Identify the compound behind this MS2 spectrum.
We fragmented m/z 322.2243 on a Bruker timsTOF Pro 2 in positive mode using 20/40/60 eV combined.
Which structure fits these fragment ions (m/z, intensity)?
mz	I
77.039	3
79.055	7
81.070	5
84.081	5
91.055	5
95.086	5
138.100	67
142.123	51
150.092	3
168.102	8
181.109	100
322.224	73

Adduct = [M+H]+
Formula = C16H27N5O2
Smiles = CC(C)(C)c1nc(CNC(=O)N2CCC3(CCOCC3)C2)n[nH]1
Name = N-[(5-tert-butyl-1H-1,2,4-triazol-3-yl)methyl]-8-oxa-2-azaspiro[4.5]decane-2-carboxamide
